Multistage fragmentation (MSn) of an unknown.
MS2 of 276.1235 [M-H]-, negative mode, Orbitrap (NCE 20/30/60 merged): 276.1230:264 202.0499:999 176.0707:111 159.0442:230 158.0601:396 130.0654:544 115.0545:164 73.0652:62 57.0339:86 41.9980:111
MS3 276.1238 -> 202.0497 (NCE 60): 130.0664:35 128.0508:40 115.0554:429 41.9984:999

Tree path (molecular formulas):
C15H18NO4- -(C4H10O)-> C11H8NO3-
Formula: C15H19NO4
Class: Organoheterocyclic compounds > Tetrahydroisoquinolines
Smiles: C(C)(C)(C)OC(=O)N1Cc2ccccc2CC1C(=O)O
Name: Boc-D-Tic-OH
